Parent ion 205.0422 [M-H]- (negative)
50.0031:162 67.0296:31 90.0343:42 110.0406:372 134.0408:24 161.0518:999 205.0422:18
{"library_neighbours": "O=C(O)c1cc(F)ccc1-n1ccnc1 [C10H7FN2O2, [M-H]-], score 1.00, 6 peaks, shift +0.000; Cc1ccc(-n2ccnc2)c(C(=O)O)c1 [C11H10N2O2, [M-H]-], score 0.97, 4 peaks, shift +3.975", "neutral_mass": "206.0492", "formula": "C10H7FN2O2", "fragments": "161.0518 C9H6FN2-, 67.0296 C3H3N2-, 50.0031 C3N-", "groups": "carboxylic acid; benzene ring; imidazole; aryl fluoride", "name": "1-(4-fluorophenyl)-1H-imidazole-5-carboxylic acid", "smiles": "c1ncc(C(=O)O)n1-c1ccc(F)cc1", "instrument": "Orbitrap ID-X", "collision_energy": "stepped or merged NCE 15/20/60"}
